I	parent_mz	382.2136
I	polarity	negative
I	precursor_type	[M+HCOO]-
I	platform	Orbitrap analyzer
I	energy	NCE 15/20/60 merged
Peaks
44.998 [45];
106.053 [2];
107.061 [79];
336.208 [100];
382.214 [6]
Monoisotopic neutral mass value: 337.2154
Candidate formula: C21H27N3O
For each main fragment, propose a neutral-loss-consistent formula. 336.208 C21H26N3O-, 107.061 C6H7N2-
Translate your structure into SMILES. c1cccc(CC2(CNC(=O)C3CC3c3c[nH]cn3)CCCCC2)c1
